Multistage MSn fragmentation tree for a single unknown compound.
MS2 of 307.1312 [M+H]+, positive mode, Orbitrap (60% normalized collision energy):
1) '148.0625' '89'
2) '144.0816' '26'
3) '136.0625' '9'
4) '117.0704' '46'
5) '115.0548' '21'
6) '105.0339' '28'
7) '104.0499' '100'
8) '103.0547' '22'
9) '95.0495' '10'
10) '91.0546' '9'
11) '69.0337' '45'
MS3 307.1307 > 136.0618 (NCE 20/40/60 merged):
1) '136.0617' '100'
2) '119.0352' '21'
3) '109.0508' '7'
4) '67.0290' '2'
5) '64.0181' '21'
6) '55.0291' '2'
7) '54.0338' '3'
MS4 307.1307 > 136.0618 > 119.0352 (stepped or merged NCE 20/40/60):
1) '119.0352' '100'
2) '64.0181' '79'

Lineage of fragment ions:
C16H15N6O+ -(C11H9NO)-> C5H6N5+ -(H3N)-> C5H3N4+
1. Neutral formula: C16H14N6O
2. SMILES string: c1ccc(-c2nc(CCNc3ncnc4[nH]ncc34)co2)cc1
